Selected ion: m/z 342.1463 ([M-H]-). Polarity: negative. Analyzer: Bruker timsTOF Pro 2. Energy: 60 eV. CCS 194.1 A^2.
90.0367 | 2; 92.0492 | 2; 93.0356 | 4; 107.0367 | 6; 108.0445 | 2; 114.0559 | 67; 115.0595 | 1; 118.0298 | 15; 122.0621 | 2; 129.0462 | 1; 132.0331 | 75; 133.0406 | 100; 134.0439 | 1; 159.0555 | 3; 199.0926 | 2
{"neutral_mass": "343.1532", "formula": "C18H21N3O4", "smiles": "o1c(N2CCC(C(=O)N3CCCC3C(=O)O)CC2)nc2ccccc12"}
